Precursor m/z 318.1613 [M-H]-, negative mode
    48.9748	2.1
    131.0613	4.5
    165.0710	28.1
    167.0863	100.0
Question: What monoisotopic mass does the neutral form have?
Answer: 319.1685
Question: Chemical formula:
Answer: C20H21N3O
Question: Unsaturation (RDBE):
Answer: 12
Question: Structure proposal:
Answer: O=C(NCCCn1ccnc1)C(c1ccccc1)c1ccccc1
Question: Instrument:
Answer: Orbitrap ID-X, MSn scans merged into one pseudo-MS2
Question: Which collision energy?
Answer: stepped or merged NCE 20/30/40/60
